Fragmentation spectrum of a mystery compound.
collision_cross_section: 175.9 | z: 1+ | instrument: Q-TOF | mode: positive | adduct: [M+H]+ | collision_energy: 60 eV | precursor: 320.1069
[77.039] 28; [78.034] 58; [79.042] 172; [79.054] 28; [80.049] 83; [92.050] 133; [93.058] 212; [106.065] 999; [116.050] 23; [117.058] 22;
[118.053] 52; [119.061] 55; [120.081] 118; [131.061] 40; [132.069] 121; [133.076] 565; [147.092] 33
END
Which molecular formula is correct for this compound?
C15H17N3O3S
Assigned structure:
COc1ccc(S(=O)(=O)N(Cc2cccnc2)C2CC2)cn1
Annotated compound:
N-cyclopropyl-6-methoxy-N-[(pyridin-3-yl)methyl]pyridine-3-sulfonamide
